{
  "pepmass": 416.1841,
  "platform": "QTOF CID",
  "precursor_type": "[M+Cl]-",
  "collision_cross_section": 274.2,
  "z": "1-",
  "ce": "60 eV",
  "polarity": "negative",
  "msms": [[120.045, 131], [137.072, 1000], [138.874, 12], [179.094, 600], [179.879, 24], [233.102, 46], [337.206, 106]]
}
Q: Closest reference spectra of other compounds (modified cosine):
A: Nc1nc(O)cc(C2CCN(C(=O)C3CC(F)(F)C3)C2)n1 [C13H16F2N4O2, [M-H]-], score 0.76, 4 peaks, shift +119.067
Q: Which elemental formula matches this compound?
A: C21H27N5O2
Q: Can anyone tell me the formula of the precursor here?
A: C21H27ClN5O2-
Q: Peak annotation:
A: 179.094 C8H11N4O-, 137.072 C7H9N2O-, 120.045 C7H6NO-
Q: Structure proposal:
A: c1(O)cc(C2CCN(C(=O)C3CCN(Cc4ccccc4)CC3)C2)nc(N)n1
Q: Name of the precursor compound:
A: 2-amino-6-[1-(1-benzylpiperidine-4-carbonyl)pyrrolidin-3-yl]pyrimidin-4-ol
